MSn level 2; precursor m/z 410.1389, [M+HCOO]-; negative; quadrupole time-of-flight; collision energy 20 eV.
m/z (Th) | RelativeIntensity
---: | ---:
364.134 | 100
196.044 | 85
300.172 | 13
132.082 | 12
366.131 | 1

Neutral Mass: 365.1409
Formula: C17H23N3O4S
Smiles: CC(CN1CCCC1=O)NC(=O)N1CCS(=O)(=O)c2ccccc2C1
